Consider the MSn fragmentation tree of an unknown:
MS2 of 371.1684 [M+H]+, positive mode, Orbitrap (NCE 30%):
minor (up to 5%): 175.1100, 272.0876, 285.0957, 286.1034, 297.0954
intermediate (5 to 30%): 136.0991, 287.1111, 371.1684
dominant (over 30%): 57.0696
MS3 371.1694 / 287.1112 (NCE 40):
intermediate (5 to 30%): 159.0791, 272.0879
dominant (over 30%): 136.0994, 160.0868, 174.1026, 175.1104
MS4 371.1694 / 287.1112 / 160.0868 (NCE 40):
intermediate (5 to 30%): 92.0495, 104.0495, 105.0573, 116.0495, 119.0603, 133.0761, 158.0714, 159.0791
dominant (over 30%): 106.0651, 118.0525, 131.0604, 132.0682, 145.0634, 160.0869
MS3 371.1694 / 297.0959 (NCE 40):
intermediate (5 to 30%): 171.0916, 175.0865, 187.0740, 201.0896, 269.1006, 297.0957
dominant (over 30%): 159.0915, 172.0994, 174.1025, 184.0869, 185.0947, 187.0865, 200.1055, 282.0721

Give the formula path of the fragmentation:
C17H22F3N4O2+, minus C5H8O gives C12H14F3N4O+
C17H22F3N4O2+, minus C4H10O gives C13H12F3N4O+
- From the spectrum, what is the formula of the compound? C17H21F3N4O2
- Structure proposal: CN(C)c1ccc(NC(=O)C(C)(C)C)c(Cc2nnc(C(F)(F)F)o2)c1
